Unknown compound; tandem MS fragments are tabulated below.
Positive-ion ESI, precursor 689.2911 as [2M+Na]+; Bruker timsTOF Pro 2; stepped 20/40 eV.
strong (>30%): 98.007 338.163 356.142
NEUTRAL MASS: 333.1511
FRAGMENTS: 98.007 C4H4NS+
FORMULA: C17H23N3O2S
RDBE: 8
SMILES: Cc1cc2c(o1)CC(C)(C)CC2NC(=O)NCc1csc(C)n1
